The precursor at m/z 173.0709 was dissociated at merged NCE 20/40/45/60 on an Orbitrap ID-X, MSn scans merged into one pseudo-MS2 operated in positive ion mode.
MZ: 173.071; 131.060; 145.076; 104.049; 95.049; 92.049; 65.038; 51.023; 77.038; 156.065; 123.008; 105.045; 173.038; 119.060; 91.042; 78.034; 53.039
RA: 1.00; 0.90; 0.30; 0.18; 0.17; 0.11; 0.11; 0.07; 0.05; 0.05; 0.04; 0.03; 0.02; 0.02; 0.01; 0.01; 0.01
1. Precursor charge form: [M+H-H2O]+
2. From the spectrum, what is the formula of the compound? C10H10N2O2
3. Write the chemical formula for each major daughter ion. 145.076 C9H9N2+, 131.060 C8H7N2+, 77.038 C6H5+
4. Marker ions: 77.038 = phenyl
5. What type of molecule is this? Organoheterocyclic compounds / Benzimidazoles
6. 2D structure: O=C(O)CCc1nc2ccccc2[nH]1
7. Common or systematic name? Procodazole
